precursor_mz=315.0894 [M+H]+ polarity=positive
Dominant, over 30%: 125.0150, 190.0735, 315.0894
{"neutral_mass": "314.0822", "candidate_formulas": "C17H15ClN2O2 (-0.3 ppm), C8H19N4O5PS (+2.4 ppm), C15H19FO2S2 (+3.4 ppm); 29 CHNOPSFCl formulas within 5 ppm", "formula": "C17H15ClN2O2", "fragments": "190.0735 C10H10N2O2+; 125.0150 C7H6Cl+", "diagnostic_ions": "125.0150 = chlorobenzyl", "rdbe": "11", "groups": "methoxy; aniline nitrogen; benzene ring; pyridine; aryl chloride", "smiles": "COc1cc(N)c2nc(OCc3cccc(Cl)c3)ccc2c1", "name": "2-[(3-chlorobenzyl)oxy]-6-methoxy-8-quinolinylamine", "instrument": "Orbitrap ID-X", "collision_energy": "NCE 20"}
